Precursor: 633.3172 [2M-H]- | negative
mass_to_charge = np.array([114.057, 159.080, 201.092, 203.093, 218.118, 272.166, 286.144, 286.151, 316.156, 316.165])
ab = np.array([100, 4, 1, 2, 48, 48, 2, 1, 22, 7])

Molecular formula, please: C18H23NO4
Assign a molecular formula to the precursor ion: C36H45N2O8-
Assign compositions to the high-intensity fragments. 272.166 C17H22NO2-, 218.118 C13H16NO2-, 114.057 C5H8NO2-
Structure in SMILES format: COc1ccc2c(c1)CCCC2CC(=O)N1CCC(C(=O)O)C1
Instrument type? Bruker timsTOF Pro 2
Collision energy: 60 eV
CCS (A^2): 245.5
